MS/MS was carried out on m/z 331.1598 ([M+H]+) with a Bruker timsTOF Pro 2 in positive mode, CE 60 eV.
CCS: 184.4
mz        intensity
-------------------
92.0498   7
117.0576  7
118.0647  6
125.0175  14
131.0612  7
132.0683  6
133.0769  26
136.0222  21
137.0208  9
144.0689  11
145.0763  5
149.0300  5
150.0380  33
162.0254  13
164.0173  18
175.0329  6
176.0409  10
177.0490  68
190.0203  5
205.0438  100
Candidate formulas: C17H22N4OS (+3.3 ppm), C12H22F4N4S (+7.2 ppm), C21H24ClF (-7.7 ppm), C10H19FN10S (+8.0 ppm); 45 CHNOPSFCl formulas within 10 ppm
What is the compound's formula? C17H22N4OS
Formula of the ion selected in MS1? C17H23N4OS+
Which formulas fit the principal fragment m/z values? 205.0438 C10H9N2OS+, 177.0490 C9H9N2S+, 176.0409 C9H8N2S+, 162.0254 C8H6N2S+, 144.0689 C9H8N2+, 133.0769 C8H9N2+, 131.0612 C8H7N2+, 117.0576 C8H7N+
Unsaturation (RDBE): 9
Substructure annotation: amide; secondary amine; piperidine; thiazole
Structure, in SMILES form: Cc1cc(C(=O)NC2CC23CCNCC3)c(C)n1-c1nccs1
